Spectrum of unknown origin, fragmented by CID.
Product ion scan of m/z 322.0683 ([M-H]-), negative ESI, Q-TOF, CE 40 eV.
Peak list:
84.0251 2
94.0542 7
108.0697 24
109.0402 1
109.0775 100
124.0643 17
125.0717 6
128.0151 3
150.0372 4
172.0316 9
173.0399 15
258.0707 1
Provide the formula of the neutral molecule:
C11H15F2N3O4S
Write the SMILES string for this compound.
CC(C)c1nc(S(=O)(=O)N2CC(F)(F)CC2C(=O)O)c[nH]1
